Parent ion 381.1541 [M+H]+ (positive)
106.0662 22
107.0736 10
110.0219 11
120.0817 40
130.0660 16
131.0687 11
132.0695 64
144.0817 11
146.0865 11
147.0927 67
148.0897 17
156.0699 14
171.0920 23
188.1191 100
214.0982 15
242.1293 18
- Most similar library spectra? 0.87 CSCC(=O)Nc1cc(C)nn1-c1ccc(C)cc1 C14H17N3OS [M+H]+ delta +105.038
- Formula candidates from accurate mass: C17H26F2O5S (-0.2 ppm), C18H19F3N4O2 (+2.1 ppm), C10H18F2N10O4 (-3.2 ppm), C21H26F2S2 (+6.4 ppm), C9H23ClF2N8O4 (-8.1 ppm); 113 CHNOPSFCl formulas within 10 ppm
- Elemental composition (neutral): C18H19F3N4O2
- Propose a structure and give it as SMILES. c1cc(-n2nc(C)cc2NC(=O)C2CC(=O)N(CC(F)(F)F)C2)ccc1C
- Instrument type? Bruker timsTOF Pro 2
- Energy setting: 60 eV
- CCS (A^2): 179.7
